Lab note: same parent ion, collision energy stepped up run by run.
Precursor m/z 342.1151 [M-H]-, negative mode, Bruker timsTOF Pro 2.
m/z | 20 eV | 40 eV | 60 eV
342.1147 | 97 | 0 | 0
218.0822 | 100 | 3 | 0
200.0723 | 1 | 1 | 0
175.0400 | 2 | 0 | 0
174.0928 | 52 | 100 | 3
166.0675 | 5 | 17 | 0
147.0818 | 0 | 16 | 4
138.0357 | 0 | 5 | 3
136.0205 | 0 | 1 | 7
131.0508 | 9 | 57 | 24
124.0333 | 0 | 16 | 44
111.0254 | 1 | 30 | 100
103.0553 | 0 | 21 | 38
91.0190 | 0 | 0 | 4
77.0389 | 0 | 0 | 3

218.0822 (C12H12NO3-) dominates at low energy and 111.0254 (C6H4FO-) at high energy.
formula	C19H18FNO4
smiles	O=C(O)c1ccccc1CCC(=O)N1CCOc2ccc(F)cc2C1
